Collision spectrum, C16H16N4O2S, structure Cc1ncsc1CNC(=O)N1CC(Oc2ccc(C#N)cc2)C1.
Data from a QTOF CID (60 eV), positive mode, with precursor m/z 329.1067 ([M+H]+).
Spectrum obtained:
Mass	Intensity	Ion
113.0297	100	C5H7NS+
155.0279	93	C6H7N2OS+
112.0218	35	C5H6NS+
86.0063	9	C3H4NS+
132.0452	7	C8H6NO+
100.0219	6	C4H6NS+
85.0112	5
77.0386	5	C6H5+
104.0499	4	C7H6N+
103.0539	2	C8H7+
Collision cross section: 168.9
